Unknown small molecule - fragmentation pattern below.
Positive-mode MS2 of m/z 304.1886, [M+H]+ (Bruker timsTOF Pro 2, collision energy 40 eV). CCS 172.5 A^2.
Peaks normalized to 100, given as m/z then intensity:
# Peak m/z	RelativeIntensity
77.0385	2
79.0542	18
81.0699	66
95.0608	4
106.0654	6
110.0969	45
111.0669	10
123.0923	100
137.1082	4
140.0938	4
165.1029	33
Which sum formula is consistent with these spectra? C14H21N7O. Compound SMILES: C1CCCCC1(NCc1nnnn1C1CC1)c1noc(C)n1.
